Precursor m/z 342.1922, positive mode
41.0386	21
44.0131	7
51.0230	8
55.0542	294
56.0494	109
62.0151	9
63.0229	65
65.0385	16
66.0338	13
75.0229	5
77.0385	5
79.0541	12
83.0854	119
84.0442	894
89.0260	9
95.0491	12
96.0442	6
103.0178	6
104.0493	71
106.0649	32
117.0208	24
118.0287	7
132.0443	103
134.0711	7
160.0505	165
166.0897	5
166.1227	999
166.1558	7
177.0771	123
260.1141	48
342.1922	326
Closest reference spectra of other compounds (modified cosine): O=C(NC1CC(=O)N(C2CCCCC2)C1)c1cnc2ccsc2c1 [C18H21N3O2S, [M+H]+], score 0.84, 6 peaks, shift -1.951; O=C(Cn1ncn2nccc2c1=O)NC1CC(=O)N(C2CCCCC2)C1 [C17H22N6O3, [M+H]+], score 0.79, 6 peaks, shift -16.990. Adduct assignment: [M+H]+. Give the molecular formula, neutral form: C18H23N5O2. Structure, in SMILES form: O=C1CC(NC(=O)c2ccc3c(c2)nnn3C)CN1C1CCCCC1. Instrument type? Orbitrap ID-X, MSn scans merged into one pseudo-MS2. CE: NCE 15/20/40/60 merged.
